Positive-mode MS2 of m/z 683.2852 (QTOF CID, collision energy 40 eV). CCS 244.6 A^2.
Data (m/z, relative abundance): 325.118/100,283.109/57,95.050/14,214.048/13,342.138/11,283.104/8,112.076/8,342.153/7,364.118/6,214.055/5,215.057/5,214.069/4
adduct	[2M+H]+
neutral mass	341.1376
formula	C18H19N3O4
fragments	325.118 C18H17N2O4+; 283.109 C16H15N2O3+; 95.050 C6H7O+
smiles	NC(=O)CC(NC(=O)c1cccc(NC(=O)c2ccco2)c1)C1CC1
